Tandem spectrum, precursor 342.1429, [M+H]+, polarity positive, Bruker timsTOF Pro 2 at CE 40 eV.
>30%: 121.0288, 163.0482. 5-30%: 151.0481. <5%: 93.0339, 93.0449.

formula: C16H18F3N3O2
smiles: CC(C)Oc1ccc(C(=O)NCc2cnn(CC(F)(F)F)c2)cc1
